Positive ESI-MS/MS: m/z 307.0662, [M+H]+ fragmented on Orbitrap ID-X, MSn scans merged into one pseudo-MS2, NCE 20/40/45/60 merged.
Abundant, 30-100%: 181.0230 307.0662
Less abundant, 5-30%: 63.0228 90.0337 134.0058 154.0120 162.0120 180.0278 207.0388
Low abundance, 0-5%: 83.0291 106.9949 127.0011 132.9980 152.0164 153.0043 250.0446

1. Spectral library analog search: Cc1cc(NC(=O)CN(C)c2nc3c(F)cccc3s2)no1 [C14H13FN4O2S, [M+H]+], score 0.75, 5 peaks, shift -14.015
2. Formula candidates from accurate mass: C13H11FN4O2S (+0.8 ppm), C12H13ClF2N2O3 (+2.1 ppm), C11H18Cl2F2O3 (-3.9 ppm); 33 CHNOPSFCl formulas within 5 ppm
3. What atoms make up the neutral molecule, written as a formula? C13H11FN4O2S
4. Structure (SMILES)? O=C1CNC(=O)N1C1CN(c2nc3c(F)cccc3s2)C1
5. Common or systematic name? 3-[1-(4-Fluoro-1,3-benzothiazol-2-yl)azetidin-3-yl]imidazolidine-2,4-dione
